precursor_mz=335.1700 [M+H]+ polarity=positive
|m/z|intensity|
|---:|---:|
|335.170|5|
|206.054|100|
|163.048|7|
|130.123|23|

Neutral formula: C14H21F3N4O2
Top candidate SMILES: CCC1CN(C(=O)NCc2nccn2CC(F)(F)F)CC(C)O1
MS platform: Bruker timsTOF Pro 2
Energy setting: 20 eV
CCS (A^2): 179.0
